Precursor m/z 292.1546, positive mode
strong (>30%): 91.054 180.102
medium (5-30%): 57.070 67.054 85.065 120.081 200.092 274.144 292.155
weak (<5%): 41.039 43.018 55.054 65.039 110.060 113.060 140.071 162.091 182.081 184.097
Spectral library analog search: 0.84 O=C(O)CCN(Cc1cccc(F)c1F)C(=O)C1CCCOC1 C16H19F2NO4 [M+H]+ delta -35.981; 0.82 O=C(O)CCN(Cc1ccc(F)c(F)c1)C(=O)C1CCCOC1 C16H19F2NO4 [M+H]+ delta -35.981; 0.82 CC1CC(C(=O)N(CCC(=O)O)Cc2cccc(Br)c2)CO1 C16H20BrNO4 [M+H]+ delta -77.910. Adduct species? [M+H]+. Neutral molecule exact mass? 291.1471. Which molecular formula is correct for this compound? C16H21NO4. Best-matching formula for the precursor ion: C16H22NO4+. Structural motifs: carboxylic acid, amide, benzene ring. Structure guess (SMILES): O=C(O)CCN(Cc1ccccc1)C(=O)C1CCOCC1. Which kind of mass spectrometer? Orbitrap ID-X. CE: merged NCE 20/30/60.
